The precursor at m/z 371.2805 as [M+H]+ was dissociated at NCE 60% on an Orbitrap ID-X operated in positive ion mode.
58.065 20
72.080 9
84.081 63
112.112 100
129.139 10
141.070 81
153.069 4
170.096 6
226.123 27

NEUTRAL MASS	370.2733
CANDIDATE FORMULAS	C22H34N4O (-0.1 ppm), C17H34F4N4 (+3.4 ppm), C20H39N2O2P (-4.6 ppm); 9 CHNOPSFCl formulas within 5 ppm
FORMULA	C22H34N4O
FRAGMENTS	226.123 C15H16NO+, 170.096 C12H12N+, 141.070 C11H9+, 129.139 C7H17N2+, 112.112 C7H14N+, 84.081 C5H10N+, 72.080 C4H10N+, 58.065 C3H8N+
CLASS	Naphthalenes
SMILES	NCCCNCCCCNCCCNC(=O)Cc1cccc2ccccc12
NAME	Naspm
